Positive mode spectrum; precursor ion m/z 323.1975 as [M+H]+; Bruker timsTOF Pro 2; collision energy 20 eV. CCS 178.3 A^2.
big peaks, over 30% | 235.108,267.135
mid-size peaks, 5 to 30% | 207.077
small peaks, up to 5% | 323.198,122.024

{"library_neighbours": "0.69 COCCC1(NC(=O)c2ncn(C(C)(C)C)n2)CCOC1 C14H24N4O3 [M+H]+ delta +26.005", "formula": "C17H26N2O4", "fragments": "267.135 C13H19N2O4+, 235.108 C12H15N2O3+, 207.077 C10H11N2O3+", "groups": "amide; methoxy; pyridine; morpholine", "smiles": "CCC(C)Oc1cc(C(=O)N2CCOCC2CCOC)ccn1", "name": "4-[2-(butan-2-yloxy)pyridine-4-carbonyl]-3-(2-methoxyethyl)morpholine"}
